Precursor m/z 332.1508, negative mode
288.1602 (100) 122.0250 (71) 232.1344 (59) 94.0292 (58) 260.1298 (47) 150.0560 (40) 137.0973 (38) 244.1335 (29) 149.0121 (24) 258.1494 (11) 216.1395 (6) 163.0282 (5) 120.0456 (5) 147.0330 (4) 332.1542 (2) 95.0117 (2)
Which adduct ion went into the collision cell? [M-H]-. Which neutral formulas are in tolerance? C18H23NO5 (+1.4 ppm), C13H24ClF4N3 (-4.2 ppm), C11H26ClF2N5S (+4.6 ppm), C22H23NS (+8.9 ppm), C13H21F2N5O3 (-9.5 ppm); 37 CHNOPSFCl formulas within 10 ppm. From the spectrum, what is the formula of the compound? C18H23NO5. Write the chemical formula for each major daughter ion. 288.1602 C17H22NO3-, 260.1298 C15H18NO3-, 244.1335 C15H18NO2-, 232.1344 C14H18NO2-, 150.0560 C8H8NO2-, 137.0973 C9H13O-, 122.0250 C6H4NO2-, 94.0292 C5H4NO-. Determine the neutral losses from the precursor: CO2 (carbon dioxide) to 288.1602. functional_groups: carboxylic acid; amide; benzene ring. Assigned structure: O=C(O)CC1(CC(=O)Nc2cccc3c2OCCO3)CCCCC1. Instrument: Bruker timsTOF Pro 2. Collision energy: 40 eV. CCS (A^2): 190.8.
